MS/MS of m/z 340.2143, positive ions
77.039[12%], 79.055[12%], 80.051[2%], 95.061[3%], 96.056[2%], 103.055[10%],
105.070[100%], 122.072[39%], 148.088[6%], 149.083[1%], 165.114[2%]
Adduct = [M+H]+
Formula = C19H25N5O
Fragments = 122.072 C6H8N3+, 105.070 C8H9+, 79.055 C6H7+
Diagnostic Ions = 77.039 = phenyl
Name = 3-{[(3-methylphenyl)methyl]amino}-1-[4-(pyrimidin-2-yl)piperazin-1-yl]propan-1-one
Smiles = Cc1cccc(CNCCC(=O)N2CCN(c3ncccn3)CC2)c1
Instrument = Bruker timsTOF Pro 2
Collision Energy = 60 eV
Ccs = 192.7
